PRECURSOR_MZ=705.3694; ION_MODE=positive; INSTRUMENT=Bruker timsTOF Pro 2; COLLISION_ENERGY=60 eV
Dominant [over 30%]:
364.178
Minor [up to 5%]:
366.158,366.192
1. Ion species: [2M+Na]+
2. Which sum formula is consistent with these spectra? C20H24FN3O
